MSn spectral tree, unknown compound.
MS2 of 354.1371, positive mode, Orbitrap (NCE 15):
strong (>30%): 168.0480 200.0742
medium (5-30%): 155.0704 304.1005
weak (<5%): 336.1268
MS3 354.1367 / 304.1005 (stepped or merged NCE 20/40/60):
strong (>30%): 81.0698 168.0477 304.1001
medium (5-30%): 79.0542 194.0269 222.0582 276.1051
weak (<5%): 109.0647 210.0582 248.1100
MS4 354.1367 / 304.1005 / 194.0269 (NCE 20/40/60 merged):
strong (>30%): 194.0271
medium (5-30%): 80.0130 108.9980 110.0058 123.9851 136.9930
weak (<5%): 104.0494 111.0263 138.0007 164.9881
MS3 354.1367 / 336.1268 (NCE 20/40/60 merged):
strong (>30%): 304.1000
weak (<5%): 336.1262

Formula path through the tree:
C17H24NO5S+, minus CH6O2 gives C16H18NO3S+, minus C7H10O gives C9H8NO2S+
C17H24NO5S+, minus H2O gives C17H22NO4S+
{"adduct": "[M+H]+", "formula": "C17H23NO5S", "smiles": "CCCc1cc(C(=O)OC)c(NC(=O)C2CCCCC2C(=O)O)s1"}
